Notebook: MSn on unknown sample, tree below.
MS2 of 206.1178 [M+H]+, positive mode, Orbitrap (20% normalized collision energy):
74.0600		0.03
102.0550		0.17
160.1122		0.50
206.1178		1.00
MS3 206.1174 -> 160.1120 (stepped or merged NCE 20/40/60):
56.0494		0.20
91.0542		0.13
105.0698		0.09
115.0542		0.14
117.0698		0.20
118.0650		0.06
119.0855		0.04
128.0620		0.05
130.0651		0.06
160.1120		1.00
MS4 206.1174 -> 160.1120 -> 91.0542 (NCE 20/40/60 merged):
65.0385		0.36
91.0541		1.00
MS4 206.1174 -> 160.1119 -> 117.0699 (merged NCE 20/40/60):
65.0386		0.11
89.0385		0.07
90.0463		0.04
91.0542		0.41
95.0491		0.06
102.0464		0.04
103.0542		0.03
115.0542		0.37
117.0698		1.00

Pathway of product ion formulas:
C12H16NO2+ -(CH2O2)-> C11H14N+ -(C4H7N)-> C7H7+
C12H16NO2+ -(CH2O2)-> C11H14N+ -(C2H5N)-> C9H9+
{"formula": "C12H15NO2", "smiles": "c12ccccc1CCN(C(C)C(=O)O)C2"}
